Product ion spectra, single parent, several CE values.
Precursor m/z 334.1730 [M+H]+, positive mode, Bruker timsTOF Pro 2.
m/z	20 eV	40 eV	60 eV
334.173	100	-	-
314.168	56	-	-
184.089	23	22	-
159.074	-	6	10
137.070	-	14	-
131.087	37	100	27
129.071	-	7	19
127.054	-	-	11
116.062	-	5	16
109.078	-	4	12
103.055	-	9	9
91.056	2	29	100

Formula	C18H21F2N3O
Name	2-[1-(difluoromethyl)-3,5-dimethyl-1H-pyrazol-4-yl]-N-(1,2,3,4-tetrahydronaphthalen-2-yl)acetamide
Smiles	Cc1nn(C(F)F)c(C)c1CC(=O)NC1CCc2ccccc2C1
